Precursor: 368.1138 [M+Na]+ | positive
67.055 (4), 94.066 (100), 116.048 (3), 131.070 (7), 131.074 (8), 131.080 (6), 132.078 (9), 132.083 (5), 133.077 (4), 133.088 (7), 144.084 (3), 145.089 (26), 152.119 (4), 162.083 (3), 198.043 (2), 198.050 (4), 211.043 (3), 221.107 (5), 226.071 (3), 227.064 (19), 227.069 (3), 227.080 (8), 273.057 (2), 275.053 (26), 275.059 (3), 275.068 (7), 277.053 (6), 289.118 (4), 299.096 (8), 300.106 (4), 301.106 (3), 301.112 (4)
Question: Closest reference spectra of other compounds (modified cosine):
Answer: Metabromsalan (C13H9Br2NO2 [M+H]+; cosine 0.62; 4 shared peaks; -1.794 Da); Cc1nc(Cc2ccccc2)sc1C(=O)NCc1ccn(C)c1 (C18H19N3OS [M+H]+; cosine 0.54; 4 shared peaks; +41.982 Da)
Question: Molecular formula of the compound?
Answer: C18H20ClN3O2
Question: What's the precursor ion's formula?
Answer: C18H20ClN3NaO2+
Question: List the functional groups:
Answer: amide, lactam, benzene ring, aryl chloride
Question: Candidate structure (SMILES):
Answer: CN(Cc1cccn1C)C(=O)c1cc(N2CCCC2=O)ccc1Cl
Question: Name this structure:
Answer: 2-chloro-N-methyl-N-[(1-methyl-1H-pyrrol-2-yl)methyl]-5-(2-oxopyrrolidin-1-yl)benzamide
Question: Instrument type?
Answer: Bruker timsTOF Pro 2
Question: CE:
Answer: 40 eV
Question: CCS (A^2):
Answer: 184.9
